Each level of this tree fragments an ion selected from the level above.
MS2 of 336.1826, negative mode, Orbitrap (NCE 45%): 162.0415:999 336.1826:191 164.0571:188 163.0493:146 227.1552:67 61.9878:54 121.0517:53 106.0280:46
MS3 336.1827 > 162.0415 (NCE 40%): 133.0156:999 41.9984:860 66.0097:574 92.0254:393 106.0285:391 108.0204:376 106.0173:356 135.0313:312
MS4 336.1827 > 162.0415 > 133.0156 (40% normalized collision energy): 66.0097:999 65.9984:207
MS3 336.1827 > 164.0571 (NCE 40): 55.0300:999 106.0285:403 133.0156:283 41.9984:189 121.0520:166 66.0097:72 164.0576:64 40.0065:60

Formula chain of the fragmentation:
C19H22N5O- -(C13H18)-> C6H4N5O- -(CH3N)-> C5HN4O-
C19H22N5O- -(C13H16)-> C6H6N5O-
Adduct: [M-H]-
Formula: C19H23N5O
Smiles: Cc1ccc(C2(CNc3nc4[nH]ncc4c(=O)[nH]3)CCCC2)c(C)c1
Name: 6-({[1-(2,4-dimethylphenyl)cyclopentyl]methyl}amino)-1H,4H,7H-pyrazolo[3,4-d]pyrimidin-4-one
